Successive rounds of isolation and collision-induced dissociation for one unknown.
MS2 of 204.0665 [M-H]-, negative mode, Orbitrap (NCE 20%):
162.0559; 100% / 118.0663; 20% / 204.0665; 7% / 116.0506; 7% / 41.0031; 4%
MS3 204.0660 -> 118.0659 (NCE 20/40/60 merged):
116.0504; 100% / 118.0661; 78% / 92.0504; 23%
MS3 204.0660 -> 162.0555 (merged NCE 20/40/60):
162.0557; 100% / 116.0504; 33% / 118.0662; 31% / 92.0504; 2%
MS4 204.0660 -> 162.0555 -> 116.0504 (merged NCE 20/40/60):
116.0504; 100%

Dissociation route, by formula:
C11H10NO3- -(C3H2O3)-> C8H8N-
C11H10NO3- -(C2H2O)-> C9H8NO2- -(CH2O2)-> C8H6N-
Question: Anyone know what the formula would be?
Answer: C11H11NO3
Question: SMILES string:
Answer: CC(=O)N1c2ccccc2CC1C(=O)O
